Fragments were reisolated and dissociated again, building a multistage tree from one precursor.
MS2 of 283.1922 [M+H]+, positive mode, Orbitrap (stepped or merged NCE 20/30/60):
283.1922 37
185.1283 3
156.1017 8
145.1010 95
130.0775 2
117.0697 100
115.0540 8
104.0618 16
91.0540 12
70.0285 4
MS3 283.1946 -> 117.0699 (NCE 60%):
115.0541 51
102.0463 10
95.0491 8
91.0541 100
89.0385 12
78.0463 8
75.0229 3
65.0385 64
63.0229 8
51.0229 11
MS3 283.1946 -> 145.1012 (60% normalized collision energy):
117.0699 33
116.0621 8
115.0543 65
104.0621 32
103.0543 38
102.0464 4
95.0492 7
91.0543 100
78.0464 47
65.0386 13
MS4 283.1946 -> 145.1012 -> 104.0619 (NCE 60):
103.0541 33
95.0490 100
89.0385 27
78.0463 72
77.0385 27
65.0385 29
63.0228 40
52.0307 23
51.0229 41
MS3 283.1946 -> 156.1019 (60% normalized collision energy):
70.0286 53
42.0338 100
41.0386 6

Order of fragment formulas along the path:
C17H23N4+ -(C8H14N4)-> C9H9+
C17H23N4+ -(C6H10N4)-> C11H13+ -(C3H5)-> C8H8+
Formula: C17H22N4
Smiles: c1nc2n(n1)CC(NCc1ccc(C3CCC3)cc1)CC2
